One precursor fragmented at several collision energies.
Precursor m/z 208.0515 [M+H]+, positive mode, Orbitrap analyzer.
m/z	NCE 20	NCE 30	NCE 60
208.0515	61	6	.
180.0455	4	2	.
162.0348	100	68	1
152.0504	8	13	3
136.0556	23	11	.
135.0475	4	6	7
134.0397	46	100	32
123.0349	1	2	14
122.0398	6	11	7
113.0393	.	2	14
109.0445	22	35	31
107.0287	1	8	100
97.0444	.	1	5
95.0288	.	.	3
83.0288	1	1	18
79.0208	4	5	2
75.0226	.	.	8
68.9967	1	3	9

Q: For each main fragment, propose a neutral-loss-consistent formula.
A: 109.0445 C7H6F+
Q: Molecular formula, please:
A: C9H6FN3O2
Q: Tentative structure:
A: O=C(O)c1cn(-c2ccc(F)cc2)nn1
